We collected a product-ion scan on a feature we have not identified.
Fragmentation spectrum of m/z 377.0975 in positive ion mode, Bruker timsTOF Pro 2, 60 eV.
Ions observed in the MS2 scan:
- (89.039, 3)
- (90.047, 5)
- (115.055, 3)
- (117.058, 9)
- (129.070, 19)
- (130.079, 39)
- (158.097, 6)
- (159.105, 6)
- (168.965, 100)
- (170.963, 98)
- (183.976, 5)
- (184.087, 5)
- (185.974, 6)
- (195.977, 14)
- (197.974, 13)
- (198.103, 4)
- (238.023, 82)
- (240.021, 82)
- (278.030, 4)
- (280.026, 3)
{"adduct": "[M+H]+", "neutral_mass": "376.0899", "precursor_ion": "C17H22BrN4O+", "fragments": "278.030 C12H13BrN3+; 238.023 C11H13BrN+; 198.103 C12H12N3+; 195.977 C8H7BrN+; 183.976 C7H7BrN+; 168.965 C7H6Br+; 159.105 C11H13N+; 158.097 C11H12N+", "formula": "C17H21BrN4O", "rdbe": "9", "groups": "amide; tertiary amine; benzene ring; pyrrolidine; pyrazole; aryl bromide", "smiles": "Cc1cc(NC(=O)C(c2cccc(Br)c2)N2CCCC2)n(C)n1"}
